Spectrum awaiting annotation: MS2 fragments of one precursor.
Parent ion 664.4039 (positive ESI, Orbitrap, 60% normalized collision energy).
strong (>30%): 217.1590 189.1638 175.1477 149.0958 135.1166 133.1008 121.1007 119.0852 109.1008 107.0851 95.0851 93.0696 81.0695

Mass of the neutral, [M+NH4]+ basis: 664.4039 - 18.0338 = 646.3701 Da
A 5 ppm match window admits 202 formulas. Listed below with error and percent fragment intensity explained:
C35H57F3O3S2 -0.1 ppm, 100%
C29H51FN6O9 -0.1 ppm, 100%
C33H46N10O4 -0.4 ppm, 100%
C37H56Cl2F4 +0.9 ppm, 100%
C36H54O10 -2.5 ppm, 100%
Coverage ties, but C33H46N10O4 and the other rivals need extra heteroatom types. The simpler C36H54O10 is right (-2.5 ppm; RDBE 10).
Interpretation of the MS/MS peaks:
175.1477 C13H19+, loss of C23H39NO10
121.1007 C9H13+, loss of C27H45NO10
107.0851 C8H11+, loss of C28H47NO10
95.0851 C7H11+, loss of C29H47NO10
81.0695 C6H9+, loss of C30H49NO10
Compound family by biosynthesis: Terpenoids > Triterpenoids
Primary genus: Glycyrrhiza
Identity: Monoglucuronylglycyrrhetinic acid, C36H54O10, structure CC1(C(=O)O)CCC2(C)CCC3(C)C(=CC(=O)C4C5(C)CCC(OC6OC(C(=O)O)C(O)C(O)C6O)C(C)(C)C5CCC43C)C2C1.
